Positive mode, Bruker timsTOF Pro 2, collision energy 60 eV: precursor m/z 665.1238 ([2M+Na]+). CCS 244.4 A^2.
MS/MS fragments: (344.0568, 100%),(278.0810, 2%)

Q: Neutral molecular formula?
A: C15H15NO5S
Q: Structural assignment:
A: O=c1oc2ccccc2cc1C(=O)NC1(C)CCS(=O)(=O)C1
